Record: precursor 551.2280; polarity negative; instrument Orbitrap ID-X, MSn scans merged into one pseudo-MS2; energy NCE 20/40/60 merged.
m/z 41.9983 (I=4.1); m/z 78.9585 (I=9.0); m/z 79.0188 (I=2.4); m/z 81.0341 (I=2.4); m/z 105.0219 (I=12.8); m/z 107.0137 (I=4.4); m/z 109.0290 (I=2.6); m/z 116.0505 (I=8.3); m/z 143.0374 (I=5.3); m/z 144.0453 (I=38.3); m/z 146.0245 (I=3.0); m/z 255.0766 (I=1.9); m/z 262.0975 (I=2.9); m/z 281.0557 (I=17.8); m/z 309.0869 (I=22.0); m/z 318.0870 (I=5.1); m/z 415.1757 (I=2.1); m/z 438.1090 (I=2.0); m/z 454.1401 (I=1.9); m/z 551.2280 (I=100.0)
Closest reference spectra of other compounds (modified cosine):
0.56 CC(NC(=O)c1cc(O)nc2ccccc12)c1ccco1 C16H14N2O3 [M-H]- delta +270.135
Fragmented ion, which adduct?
[M-H]-
What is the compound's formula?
C32H32N4O5
Which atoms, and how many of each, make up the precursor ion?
C32H31N4O5-
Product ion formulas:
309.0869 C17H13N2O4-, 281.0557 C15H9N2O4-, 144.0453 C9H6NO-, 116.0505 C8H6N-, 105.0219 C6H3NO-
Substructure-indicative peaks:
41.9983 = cyanate
Rings/DBs:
19
Compound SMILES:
Cc1ccc(NC(=O)c2ccc3c(c2)OCCO3)cc1NC(=O)c1ccc2nc(OCCN3CCCC3)ccc2c1
